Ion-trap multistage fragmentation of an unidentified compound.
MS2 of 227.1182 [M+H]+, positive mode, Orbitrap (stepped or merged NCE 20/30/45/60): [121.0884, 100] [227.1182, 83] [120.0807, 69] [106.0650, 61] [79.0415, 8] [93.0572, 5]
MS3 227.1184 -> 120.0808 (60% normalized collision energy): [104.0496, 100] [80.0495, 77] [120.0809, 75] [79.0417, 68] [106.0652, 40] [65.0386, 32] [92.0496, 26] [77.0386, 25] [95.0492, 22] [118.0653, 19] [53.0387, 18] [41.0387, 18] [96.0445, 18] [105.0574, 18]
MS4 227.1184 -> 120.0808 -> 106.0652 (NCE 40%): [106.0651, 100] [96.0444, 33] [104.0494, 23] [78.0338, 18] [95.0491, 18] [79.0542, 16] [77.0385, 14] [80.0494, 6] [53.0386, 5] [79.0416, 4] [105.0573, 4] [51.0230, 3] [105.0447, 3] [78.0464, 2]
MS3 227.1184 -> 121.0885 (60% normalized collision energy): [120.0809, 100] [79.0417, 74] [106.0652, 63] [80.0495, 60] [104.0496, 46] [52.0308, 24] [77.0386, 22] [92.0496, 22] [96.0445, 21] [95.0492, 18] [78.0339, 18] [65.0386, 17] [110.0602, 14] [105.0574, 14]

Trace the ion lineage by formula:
C14H15N2O+ -(C6H5NO)-> C8H10N+ -(CH2)-> C7H8N+
C14H15N2O+ -(C6H4NO)-> C8H11N+
Formula: C14H14N2O
Class: Organooxygen compounds / Carbonyl compounds
Name: metyrapone
Smiles: c1cncc(C(=O)C(C)(C)c2cccnc2)c1
